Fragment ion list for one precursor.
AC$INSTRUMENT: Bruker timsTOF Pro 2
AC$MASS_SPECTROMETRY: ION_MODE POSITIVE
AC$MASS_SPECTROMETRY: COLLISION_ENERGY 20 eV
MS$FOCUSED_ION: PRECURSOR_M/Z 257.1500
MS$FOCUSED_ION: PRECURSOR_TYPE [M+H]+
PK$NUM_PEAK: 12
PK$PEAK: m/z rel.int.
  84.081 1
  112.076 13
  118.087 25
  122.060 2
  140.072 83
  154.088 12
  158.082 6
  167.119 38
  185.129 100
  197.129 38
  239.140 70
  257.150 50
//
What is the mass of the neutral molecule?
256.1423
Can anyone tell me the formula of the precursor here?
C12H21N2O4+
What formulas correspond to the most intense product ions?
239.140 C12H19N2O3+, 197.129 C10H17N2O2+, 185.129 C9H17N2O2+, 167.119 C9H15N2O+, 154.088 C8H12NO2+, 140.072 C7H10NO2+, 118.087 C5H12NO2+, 112.076 C6H10NO+
Fragment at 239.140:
C12H19N2O3+
Neutral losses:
H2O (water) to 239.140; C2H4O2 (acetic acid) to 197.129
So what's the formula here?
C12H20N2O4
What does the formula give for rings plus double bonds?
4
Please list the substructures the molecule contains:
carboxylic acid; amide; lactam
In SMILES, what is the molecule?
CCN(CCC(=O)O)C(=O)C1CCN(C)C(=O)C1
Name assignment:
3-[N-ethyl-1-(1-methyl-2-oxopiperidin-4-yl)formamido]propanoic acid
